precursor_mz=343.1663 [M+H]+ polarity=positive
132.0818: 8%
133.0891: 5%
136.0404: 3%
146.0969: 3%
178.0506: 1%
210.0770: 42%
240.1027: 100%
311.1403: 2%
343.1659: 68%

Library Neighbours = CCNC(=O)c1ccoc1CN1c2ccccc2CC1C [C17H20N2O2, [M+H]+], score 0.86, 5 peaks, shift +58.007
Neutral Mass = 342.1580
Formula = C19H22N2O4
Smiles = COC(=O)CCNC(=O)c1ccoc1CN1c2ccccc2CC1C
Name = methyl 3-({2-[(2-methyl-2,3-dihydro-1H-indol-1-yl)methyl]furan-3-yl}formamido)propanoate
Instrument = Bruker timsTOF Pro 2
Collision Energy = 20 eV
Ccs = 182.1
